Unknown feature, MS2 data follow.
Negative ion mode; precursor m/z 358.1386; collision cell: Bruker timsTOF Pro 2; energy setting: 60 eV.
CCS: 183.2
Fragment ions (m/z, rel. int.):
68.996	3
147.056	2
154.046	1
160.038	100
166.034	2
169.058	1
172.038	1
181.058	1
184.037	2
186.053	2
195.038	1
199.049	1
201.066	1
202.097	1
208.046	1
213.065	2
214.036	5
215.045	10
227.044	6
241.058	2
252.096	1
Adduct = [M-H]-
Formula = C16H20F3N3O3
Smiles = Cc1nc(C(F)(F)F)ccc1C(=O)N1CCN(C(C)CC(=O)O)CC1
